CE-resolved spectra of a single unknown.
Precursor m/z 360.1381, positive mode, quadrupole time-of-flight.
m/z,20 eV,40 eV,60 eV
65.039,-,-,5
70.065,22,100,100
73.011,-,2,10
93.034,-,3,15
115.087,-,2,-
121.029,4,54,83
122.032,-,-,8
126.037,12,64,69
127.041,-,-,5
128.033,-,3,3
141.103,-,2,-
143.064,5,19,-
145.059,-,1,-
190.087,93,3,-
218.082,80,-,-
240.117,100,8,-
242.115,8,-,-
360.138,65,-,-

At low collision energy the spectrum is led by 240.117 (C11H18N3OS+); at high energy, 70.065 (C4H8N+) takes over.
{"adduct": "[M+H]+", "formula": "C18H21N3O3S", "smiles": "Cc1csc(C(C)NC(=O)C2CCCN2C(=O)c2ccccc2O)n1"}
